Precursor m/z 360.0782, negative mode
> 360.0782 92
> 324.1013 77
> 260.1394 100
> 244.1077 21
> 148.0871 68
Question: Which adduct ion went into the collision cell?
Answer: [M+Cl]-
Question: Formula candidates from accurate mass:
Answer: C15H20FN3S2 (+1.6 ppm), C12H21F2N3OS2 (-1.9 ppm), C14H19N3O4S (-2.5 ppm), C14H22ClF2NOS (+2.9 ppm), C12H18F3N3O2S (+5.0 ppm); 28 CHNOPSFCl formulas within 5 ppm
Question: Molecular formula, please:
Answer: C14H19N3O4S
Question: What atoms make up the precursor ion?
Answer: C14H19ClN3O4S-
Question: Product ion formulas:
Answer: 324.1013 C14H18N3O4S-; 260.1394 C14H18N3O2-; 148.0871 C8H10N3-
Question: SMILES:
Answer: C1CC(C(=O)Nc2ccc3c(c2)N(C)S(=O)(=O)N3C)CCO1
Question: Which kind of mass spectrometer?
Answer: Orbitrap ID-X
Question: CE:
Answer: stepped or merged NCE 15/20/60
